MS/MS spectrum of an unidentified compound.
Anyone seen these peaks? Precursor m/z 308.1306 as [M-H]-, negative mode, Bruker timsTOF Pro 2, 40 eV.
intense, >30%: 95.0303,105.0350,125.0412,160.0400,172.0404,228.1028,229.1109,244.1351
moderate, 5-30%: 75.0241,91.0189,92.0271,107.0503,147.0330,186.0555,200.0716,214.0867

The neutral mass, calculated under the [M-H]- assumption, is 308.1306 + 1.0073 = 309.1379 Da.
Searched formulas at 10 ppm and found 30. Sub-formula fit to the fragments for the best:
C16H20FNO4 +0.8 ppm, 100%
C12H19N7OS +2.3 ppm, 100%
C14H17F2N5O -7.2 ppm, 100%
C12H16FN7O2 +9.5 ppm, 100%
Fragment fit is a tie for C16H20FNO4 and C12H19N7OS. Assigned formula C16H20FNO4 (+0.8 ppm, RDBE 7).
Diagnostic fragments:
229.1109 C14H15NO2-, loss of C2H4FO2
228.1028 C14H14NO2-, loss of C2H5FO2
125.0412 C7H6FO-, loss of C9H13NO3
105.0350 C7H5O-, loss of C9H14FNO3
95.0303 C6H4F-, loss of C10H15NO4
Possible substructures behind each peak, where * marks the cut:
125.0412 *c1cccc(OC)c1F
105.0350 *c1cccc(OC)c1*
95.0303 *c1cccc(*)c1F
Pretty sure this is 1-(2-fluoro-3-methoxybenzamido)-4-methylcyclohexane-1-carboxylic acid, C16H20FNO4, SMILES COc1cccc(C(=O)NC2(C(=O)O)CCC(C)CC2)c1F.
